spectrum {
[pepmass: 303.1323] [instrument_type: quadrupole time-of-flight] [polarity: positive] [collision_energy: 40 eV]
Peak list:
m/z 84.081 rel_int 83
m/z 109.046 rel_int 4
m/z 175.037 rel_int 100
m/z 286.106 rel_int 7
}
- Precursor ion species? [M+H]+
- What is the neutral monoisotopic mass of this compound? 302.1242
- So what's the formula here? C14H17F3N2O2
- Annotate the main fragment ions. 286.106 C14H15F3NO2+; 175.037 C8H6F3O+; 84.081 C5H10N+
- What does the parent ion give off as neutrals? H3N (ammonia) to 286.106
- Canonical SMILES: NC1CCCN(C(=O)Cc2ccc(OC(F)(F)F)cc2)C1
